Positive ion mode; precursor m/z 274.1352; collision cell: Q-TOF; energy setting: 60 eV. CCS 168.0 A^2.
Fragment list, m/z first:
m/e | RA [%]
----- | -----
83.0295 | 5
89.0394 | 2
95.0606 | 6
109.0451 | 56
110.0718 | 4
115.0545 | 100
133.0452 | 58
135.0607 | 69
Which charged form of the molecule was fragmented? [M+H]+
Q: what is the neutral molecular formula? C15H16FN3O
Assigned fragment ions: 135.0607 C9H8F+, 133.0452 C9H6F+, 115.0545 C9H7+, 109.0451 C7H6F+, 95.0606 C5H7N2+
Diagnostic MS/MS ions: 109.0451 = fluorobenzyl
Output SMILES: Cc1c(NC(=O)C2CCc3cc(F)ccc32)cnn1C
